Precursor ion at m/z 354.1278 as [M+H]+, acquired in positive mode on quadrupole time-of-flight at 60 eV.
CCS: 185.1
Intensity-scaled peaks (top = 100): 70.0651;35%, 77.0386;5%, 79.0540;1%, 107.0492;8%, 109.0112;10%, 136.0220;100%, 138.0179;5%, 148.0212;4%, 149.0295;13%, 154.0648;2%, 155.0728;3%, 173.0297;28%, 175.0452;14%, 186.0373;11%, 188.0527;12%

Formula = C19H19N3O2S
Smiles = O=C(NCc1cccc(O)c1)N1CCCC1c1nc2ccccc2s1
